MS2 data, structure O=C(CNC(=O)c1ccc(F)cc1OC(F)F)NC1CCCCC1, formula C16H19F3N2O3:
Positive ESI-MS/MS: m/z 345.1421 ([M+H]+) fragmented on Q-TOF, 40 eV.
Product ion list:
mass/charge height
83.086 0.04
100.112 0.05
113.020 0.02
139.019 0.22
141.015 0.07
189.016 1.00
CCS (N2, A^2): 180.9
